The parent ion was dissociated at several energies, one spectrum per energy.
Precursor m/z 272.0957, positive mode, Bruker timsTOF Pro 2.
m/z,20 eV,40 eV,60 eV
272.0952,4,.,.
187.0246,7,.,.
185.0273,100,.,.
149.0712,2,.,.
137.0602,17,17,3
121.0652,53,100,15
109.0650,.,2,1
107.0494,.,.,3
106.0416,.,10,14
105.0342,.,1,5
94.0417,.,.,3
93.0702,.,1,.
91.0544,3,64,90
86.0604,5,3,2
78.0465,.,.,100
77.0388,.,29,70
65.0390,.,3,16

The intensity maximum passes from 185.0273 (C8H9O3S+) at low energy to 78.0465 (C6H6+) at high energy.
Adduct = [M+H]+
Fragments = 185.0273 C8H9O3S+, 121.0652 C8H9O+, 106.0416 C7H6O+, 91.0544 C7H7+, 78.0465 C6H6+, 77.0388 C6H5+
Formula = C12H17NO4S
Smiles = COc1ccc(S(=O)(=O)N2CCOCC2)c(C)c1
Name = 4-(4-methoxy-2-methylbenzenesulfonyl)morpholine
